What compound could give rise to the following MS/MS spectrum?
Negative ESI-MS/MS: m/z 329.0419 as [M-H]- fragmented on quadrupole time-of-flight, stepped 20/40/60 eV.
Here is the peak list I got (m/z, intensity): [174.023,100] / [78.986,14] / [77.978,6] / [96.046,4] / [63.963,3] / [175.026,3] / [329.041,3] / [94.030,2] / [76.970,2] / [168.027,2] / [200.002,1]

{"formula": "C13H12F2N2O4S", "smiles": "Cc1cc(CS(=O)(=O)CC(=O)Nc2ccc(F)cc2F)on1"}
